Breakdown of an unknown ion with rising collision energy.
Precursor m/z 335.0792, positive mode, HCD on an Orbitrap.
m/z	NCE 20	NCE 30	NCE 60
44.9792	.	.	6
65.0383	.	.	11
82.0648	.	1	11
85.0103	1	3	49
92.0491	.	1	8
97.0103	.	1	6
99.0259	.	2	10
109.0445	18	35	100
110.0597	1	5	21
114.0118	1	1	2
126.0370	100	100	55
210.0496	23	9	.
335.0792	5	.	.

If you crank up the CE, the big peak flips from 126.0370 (C6H8NS+) to 109.0445 (C7H6F+).
How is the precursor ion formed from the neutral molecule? [M+H]+
What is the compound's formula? C15H15FN4S2
Deduced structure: Cc1ccsc1CNn1cnnc1SCc1ccccc1F
Compound: 3-[(2-fluorobenzyl)sulfanyl]-N-[(3-methylthiophen-2-yl)methyl]-4H-1,2,4-triazol-4-amine
